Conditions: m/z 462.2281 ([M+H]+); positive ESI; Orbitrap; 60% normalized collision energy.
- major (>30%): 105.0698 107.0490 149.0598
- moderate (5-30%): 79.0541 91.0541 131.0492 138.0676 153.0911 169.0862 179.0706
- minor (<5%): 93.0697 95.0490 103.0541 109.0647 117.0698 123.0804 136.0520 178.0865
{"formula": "C28H31NO5", "smiles": "COc1cc(C(=O)N(CCCc2ccccc2)Cc2ccc(CC(=O)O)cc2)cc(OC)c1C"}
